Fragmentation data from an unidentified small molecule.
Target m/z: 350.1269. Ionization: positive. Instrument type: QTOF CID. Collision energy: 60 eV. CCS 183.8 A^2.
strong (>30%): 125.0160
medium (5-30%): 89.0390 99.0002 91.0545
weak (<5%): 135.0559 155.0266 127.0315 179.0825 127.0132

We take [M+H]+, so the intact neutral weighs 350.1269 - 1.0073 = 349.1196 Da.
formula_candidates=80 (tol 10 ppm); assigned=C17H20ClN3O3; error=+0.9 ppm; rdbe=9
Given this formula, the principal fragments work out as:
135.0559 C7H7N2O+, loss of C10H14ClNO2
125.0160 C7H6Cl+, loss of C10H15N3O3; chlorobenzyl
99.0002 C5H4Cl+, loss of C12H17N3O3
91.0545 C7H7+, loss of C10H14ClN3O3; benzyl/tropylium
89.0390 C7H5+, loss of C10H16ClN3O3
Fragmentation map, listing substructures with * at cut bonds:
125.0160 *Cc1cccc(Cl)c1*
This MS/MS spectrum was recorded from COc1c(Cl)cccc1CNC(=O)c1n[nH]c2c1CC(C)OC2C, which has the formula C17H20ClN3O3.
Note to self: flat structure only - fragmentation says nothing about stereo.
